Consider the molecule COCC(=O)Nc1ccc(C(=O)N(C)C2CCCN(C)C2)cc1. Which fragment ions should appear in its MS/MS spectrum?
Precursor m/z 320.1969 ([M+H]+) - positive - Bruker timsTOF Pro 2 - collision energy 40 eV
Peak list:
70.0654 ... 14, 96.0811 ... 5, 98.0967 ... 96, 104.0496 ... 5, 120.0448 ... 27, 121.0287 ... 25, 132.0448 ... 86, 136.0759 ... 3, 164.0707 ... 5, 192.0659 ... 100
CCS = 185.8
